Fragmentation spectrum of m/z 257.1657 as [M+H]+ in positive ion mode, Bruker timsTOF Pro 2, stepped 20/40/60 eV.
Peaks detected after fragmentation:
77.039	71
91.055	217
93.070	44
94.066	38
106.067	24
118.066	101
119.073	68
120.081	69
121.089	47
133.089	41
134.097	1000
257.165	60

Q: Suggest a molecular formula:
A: C16H20N2O
Q: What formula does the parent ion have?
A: C16H21N2O+
Q: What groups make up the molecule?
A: phenol; secondary amine; aniline nitrogen; benzene ring
Q: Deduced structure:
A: c1ccc(O)cc1CNCc1cccc(N(C)C)c1
Q: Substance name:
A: 3-[({[3-(dimethylamino)phenyl]methyl}amino)methyl]phenol
